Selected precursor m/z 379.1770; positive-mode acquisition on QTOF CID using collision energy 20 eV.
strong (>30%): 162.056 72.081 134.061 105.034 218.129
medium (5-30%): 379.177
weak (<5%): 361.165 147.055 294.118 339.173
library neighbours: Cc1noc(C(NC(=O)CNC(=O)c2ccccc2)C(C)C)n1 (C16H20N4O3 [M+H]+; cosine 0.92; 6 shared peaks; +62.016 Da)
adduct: [M+H]+
neutral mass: 378.1692
formula: C21H22N4O3
fragments: 162.056 C9H8NO2+, 134.061 C8H8NO+, 72.081 C4H10N+
diagnostic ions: 105.034 = benzoyl
smiles: n1c(-c2ccccc2)noc1C(NC(=O)CNC(=O)c1ccccc1)C(C)C
